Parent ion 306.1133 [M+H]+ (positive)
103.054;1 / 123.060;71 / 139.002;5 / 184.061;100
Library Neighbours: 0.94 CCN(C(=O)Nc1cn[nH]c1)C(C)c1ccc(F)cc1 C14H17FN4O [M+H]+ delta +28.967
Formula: C16H16FNO4
Fragments: 184.061 C8H10NO4+, 139.002 C6H3O4+, 123.060 C8H8F+
Smiles: CCN(C(=O)c1cc(C(=O)O)co1)C(C)c1ccc(F)cc1
Instrument: Orbitrap ID-X
Collision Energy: NCE 20
